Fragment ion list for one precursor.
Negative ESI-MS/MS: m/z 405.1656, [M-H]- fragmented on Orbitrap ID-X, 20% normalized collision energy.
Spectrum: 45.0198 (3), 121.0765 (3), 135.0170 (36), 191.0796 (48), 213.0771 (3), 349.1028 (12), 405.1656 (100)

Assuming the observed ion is [M-H]-, M is 405.1656 + 1.0073 = 406.1729 Da.
Considering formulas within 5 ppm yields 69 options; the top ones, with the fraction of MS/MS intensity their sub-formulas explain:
C19H21F3N6O 0.0 ppm, 97%
C14H27N6O6P -0.2 ppm, 97%
C15H27ClN6O5 -0.7 ppm, 97%
C13H23FN8O6 +1.0 ppm, 97%
C20H26N2O7 -2.8 ppm, 97%
Fragments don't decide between C19H21F3N6O and C20H26N2O7 here. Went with C19H21F3N6O (0.0 ppm, RDBE 11).
Main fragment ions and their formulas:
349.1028 C15H12F3N6O-, loss of butene (C4H8)
191.0796 C8H10F3N2-, loss of C11H10N4O
135.0170 C4H2F3N2-, loss of C15H18N4O
Proposed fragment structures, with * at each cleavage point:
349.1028 *n1ncc(C(=O)Nc2ccc(-n3nc(C)cc3C)nc2)c1C(F)(F)F
191.0796 *c1cnn(C(C)(C)C)c1C(F)(F)F
135.0170 *c1cnn(*)c1C(F)(F)F
With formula C19H21F3N6O, the structure that explains the spectrum is n1cc(NC(=O)c2cnn(C(C)(C)C)c2C(F)(F)F)ccc1-n1nc(C)cc1C.
